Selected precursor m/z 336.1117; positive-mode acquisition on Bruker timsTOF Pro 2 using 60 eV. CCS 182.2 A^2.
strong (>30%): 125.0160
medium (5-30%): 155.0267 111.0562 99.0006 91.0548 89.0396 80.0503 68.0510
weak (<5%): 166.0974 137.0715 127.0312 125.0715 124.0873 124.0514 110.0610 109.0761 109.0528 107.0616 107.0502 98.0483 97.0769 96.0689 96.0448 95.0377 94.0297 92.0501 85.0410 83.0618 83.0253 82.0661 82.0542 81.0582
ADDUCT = [M+H]+
CANDIDATE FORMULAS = C16H18ClN3O3 (+2.3 ppm), C12H16F3N5OS (+4.9 ppm), C9H12F3N9O2 (-6.5 ppm), C13H18FNO8 (+8.3 ppm); 74 CHNOPSFCl formulas within 10 ppm
FORMULA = C16H18ClN3O3
FRAGMENTS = 155.0267 C8H8ClO+; 125.0160 C7H6Cl+; 99.0006 C5H4Cl+; 91.0548 C7H7+; 89.0396 C7H5+
SMILES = c1(C2CCN(C(=O)COc3ccc(Cl)cc3C)C2)nc(C)no1
